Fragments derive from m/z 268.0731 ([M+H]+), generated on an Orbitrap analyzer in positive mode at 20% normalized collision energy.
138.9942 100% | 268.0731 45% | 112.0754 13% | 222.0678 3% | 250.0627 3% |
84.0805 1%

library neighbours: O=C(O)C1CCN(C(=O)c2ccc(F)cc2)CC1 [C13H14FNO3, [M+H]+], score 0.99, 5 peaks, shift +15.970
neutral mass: 267.0662
formula: C13H14ClNO3
fragments: 250.0627 C13H13ClNO2+, 222.0678 C12H13ClNO+, 138.9942 C7H4ClO+, 112.0754 C6H10NO+
smiles: C1CN(C(=O)c2ccc(Cl)cc2)CCC1C(=O)O
